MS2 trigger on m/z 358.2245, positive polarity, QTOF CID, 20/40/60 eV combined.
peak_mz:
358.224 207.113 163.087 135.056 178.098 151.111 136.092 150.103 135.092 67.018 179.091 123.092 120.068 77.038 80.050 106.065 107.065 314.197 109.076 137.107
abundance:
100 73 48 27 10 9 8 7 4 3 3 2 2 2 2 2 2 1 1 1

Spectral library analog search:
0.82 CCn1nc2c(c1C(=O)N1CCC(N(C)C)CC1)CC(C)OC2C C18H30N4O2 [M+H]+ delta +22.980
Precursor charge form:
[M+H]+
Formulas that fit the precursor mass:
C13H33Cl2N7 (-0.6 ppm), C19H27N5O2 (+2.1 ppm), C15H32FNO7 (+2.6 ppm), C15H33ClFN3O3 (-6.2 ppm), C24H27N3 (-9.2 ppm); 29 CHNOPSFCl formulas within 10 ppm
Chemical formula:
C19H27N5O2
Write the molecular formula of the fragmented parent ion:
C19H28N5O2+
double_bond_equivalents:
9
Please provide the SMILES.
CCn1nc(C(=O)NCc2ccnc(N(C)C)c2)c2c1C(C)OC(C)C2
